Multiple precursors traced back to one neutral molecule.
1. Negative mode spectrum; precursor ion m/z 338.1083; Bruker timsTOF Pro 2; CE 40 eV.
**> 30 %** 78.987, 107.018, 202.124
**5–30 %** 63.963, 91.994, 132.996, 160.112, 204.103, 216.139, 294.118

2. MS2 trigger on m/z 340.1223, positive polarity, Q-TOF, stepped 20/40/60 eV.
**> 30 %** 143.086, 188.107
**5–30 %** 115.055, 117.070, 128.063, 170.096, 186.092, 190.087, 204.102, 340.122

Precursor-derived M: 339.1156 from 338.1083 as [M-H]-, 339.1150 from 340.1223 as [M+H]+.
{"formula": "C16H21NO5S", "fragments": "from the [M+H]+ precursor, 204.102 C12H14NO2+, 188.107 C12H14NO+, 143.086 C11H11+, 128.063 C10H8+, 117.070 C9H9+", "name": "2-[1-(2-methanesulfonylpropanoyl)piperidin-4-yl]benzoic acid", "smiles": "CC(C(=O)N1CCC(c2ccccc2C(=O)O)CC1)S(C)(=O)=O"}
